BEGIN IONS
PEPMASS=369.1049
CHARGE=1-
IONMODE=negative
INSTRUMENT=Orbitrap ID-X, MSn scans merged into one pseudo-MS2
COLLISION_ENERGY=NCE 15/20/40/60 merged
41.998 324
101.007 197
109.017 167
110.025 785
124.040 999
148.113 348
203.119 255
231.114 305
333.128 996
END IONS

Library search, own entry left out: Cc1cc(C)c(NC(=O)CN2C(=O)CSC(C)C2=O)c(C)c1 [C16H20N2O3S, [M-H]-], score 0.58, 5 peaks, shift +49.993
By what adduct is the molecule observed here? [M+Cl]-
Proposed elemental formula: C17H22N2O3S
Neutral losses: ClH (hydrogen chloride) to 333.128
Identify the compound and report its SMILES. CCCCc1ccc(NC(=O)CN2C(=O)CSC(C)C2=O)cc1
Chemical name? N-(4-butylphenyl)-2-(2-methyl-3,5-dioxothiomorpholin-4-yl)acetamide
